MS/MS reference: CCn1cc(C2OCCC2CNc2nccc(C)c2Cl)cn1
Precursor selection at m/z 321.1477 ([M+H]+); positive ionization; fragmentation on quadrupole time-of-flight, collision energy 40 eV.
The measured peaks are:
large: 155.0376 [C7H8ClN2+]	167.1185 [C9H15N2O+]
medium: 109.0766 [C6H9N2+]	121.0768 [C7H9N2+]	126.0108 [C6H5ClN+]	137.1076 [C8H13N2+]	149.1078 [C9H13N2+]	179.1186 [C10H15N2O+]
small: 94.0655 [C6H8N+]	119.0609 [C7H7N2+]	133.0765 [C8H9N2+]	151.0877	151.1231 [C9H15N2+]	161.1076 [C10H13N2+]
